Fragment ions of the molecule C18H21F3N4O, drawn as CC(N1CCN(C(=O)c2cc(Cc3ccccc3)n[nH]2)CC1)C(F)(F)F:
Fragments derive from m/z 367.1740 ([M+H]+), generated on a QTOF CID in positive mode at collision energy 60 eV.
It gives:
m/z|rel. int.
79.0183|100
91.0547|4
107.0244|12
120.0622|3
127.0544|2
128.0623|5
140.0687|8
183.1105|3
184.0873|5
185.0712|75
Collision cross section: 189.1
